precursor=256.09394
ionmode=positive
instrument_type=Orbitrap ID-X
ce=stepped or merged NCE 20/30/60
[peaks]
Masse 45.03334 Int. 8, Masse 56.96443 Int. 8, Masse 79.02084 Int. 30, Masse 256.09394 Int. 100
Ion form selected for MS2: [M+Na]+
Enter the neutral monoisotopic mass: 233.1052
Identify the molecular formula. C13H15NO3
Identify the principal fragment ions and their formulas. 45.03334 C2H5O+
Structural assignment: Cc1ccccc1N1CC(C(=O)O)CCC1=O
